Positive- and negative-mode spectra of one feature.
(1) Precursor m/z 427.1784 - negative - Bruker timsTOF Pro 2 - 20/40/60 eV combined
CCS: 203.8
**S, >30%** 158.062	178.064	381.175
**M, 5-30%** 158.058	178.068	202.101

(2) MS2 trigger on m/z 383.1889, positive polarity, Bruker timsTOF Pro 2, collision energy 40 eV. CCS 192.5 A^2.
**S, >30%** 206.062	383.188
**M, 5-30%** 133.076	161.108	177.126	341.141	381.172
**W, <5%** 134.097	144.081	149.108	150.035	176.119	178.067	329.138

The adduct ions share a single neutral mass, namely 382.1802 from 427.1784 as [M+HCOO]-; 382.1816 from 383.1889 as [M+H]+.
{"formula": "C21H23FN4O2", "fragments": "from the [M+H]+ precursor, 341.141 C18H18FN4O2+, 206.062 C11H9FNO2+, 178.067 C10H9FNO+, 161.108 C10H13N2+, 133.076 C8H9N2+", "smiles": "O=C(NCc1ccnc(N2CCCC2)c1)c1cc(N2CCCC2=O)ccc1F"}
